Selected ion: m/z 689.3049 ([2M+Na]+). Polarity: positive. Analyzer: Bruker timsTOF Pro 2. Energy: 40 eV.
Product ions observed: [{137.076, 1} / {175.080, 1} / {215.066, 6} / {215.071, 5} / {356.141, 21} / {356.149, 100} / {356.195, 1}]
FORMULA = C18H23NO5
PRECURSOR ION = C36H46N2NaO10+
FRAGMENTS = 215.071 C13H11O3+
GROUPS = carboxylic acid, amide, benzene ring
NAME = 2-{1-[4-(cyclopropylmethoxy)phenyl]-N-(oxan-4-yl)formamido}acetic acid
SMILES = O=C(O)CN(C(=O)c1ccc(OCC2CC2)cc1)C1CCOCC1
